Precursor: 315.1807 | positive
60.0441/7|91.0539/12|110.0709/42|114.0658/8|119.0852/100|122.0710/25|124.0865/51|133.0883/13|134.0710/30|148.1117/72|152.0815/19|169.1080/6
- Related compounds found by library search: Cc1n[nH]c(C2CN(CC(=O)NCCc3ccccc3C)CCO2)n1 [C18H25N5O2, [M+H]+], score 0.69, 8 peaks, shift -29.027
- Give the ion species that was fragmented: [M+H]+
- Mass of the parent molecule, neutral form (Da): 314.1743
- Formula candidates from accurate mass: C9H26N6O4S (-0.6 ppm), C10H19FN10O (+2.2 ppm), C17H22N4O2 (-2.7 ppm), C9H24ClFN8O (-3.6 ppm), C10H27N4O5P (+4.8 ppm); 16 CHNOPSFCl formulas within 5 ppm
- Neutral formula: C17H22N4O2
- Formula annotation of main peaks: 148.1117 C10H14N+; 134.0710 C7H8N3+; 124.0865 C6H10N3+; 119.0852 C9H11+; 110.0709 C5H8N3+
- Total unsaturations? 9
- Name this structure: rac-2-(3,4-dimethylphenyl)-N-[(3R,4R)-4-(5-methyl-1H-1,2,4-triazol-3-yl)oxolan-3-yl]acetamide
- Give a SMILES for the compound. Cc1nc(C2COCC2NC(=O)Cc2ccc(C)c(C)c2)n[nH]1
- Instrument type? Orbitrap ID-X
- Which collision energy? NCE 60
